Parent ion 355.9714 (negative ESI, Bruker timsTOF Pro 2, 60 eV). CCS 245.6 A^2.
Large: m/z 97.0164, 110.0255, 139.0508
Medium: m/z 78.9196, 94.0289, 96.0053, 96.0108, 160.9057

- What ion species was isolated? [M-H]-
- If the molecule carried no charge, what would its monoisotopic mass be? 356.9783
- Anyone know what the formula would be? C12H12BrN3O3S
- Annotated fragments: 139.0508 C6H7N2O2-, 110.0255 C5H4NO2-, 97.0164 C4H3NO2-, 96.0108 C4H2NO2-, 96.0053 C5H4S-
- Product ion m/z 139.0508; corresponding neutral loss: C6H4BrNOS
- Motif-indicating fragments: 78.9196 = bromide
- Predicted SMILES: O=C1NC(=O)C2CN(C(=O)NCc3sccc3Br)CC12
- Putative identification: (3aR,6aS)-N-[(3-bromothiophen-2-yl)methyl]-4,6-dioxo-octahydropyrrolo[3,4-c]pyrrole-2-carboxamide
